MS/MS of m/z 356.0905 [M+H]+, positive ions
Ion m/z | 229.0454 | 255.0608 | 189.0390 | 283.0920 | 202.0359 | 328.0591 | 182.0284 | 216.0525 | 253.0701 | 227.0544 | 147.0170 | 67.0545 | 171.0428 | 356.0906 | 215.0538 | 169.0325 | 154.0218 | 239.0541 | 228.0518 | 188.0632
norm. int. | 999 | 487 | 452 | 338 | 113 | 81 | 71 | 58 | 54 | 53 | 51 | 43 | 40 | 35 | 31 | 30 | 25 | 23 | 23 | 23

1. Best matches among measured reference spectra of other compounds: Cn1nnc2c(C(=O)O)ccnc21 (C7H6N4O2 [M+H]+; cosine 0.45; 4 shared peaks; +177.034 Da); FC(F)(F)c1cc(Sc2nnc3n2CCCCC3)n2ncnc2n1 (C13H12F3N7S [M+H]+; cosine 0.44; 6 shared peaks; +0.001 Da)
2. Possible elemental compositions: C12H15Cl2N9 (+1.3 ppm), C13H12F3N7S (+1.5 ppm), C14H17N3O6S (-1.6 ppm), C17H19ClFNO2S (+6.5 ppm); 108 CHNOPSFCl formulas within 10 ppm
3. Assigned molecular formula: C13H12F3N7S
4. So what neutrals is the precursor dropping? C2H4 (ethylene) to 328.0591
5. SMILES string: Cn1c(Sc2cc(C(F)(F)F)nc3ncnn23)nnc1C1CCC1
6. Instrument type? Bruker timsTOF Pro 2
7. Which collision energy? 40 eV
8. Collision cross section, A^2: 178.6
